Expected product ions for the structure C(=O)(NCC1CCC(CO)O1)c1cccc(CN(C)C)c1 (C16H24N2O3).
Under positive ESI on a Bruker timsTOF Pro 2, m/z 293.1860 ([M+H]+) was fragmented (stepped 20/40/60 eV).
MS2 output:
m/z 65.0392   2; 89.0388   2; 91.0547   61; 106.0657   2; 119.0496   100; 134.0603   7; 135.0445   3; 162.0917   22; 248.1283   18; 293.1864   88.
